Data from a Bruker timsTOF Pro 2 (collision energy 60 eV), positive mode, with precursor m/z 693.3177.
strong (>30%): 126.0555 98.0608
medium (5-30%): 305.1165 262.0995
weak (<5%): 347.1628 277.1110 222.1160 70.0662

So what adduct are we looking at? [2M+H]+
Which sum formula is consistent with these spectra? C16H19FN6O2
Can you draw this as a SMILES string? CC(C)n1nnnc1-c1ccc(NC(=O)CN2CCCC2=O)cc1F
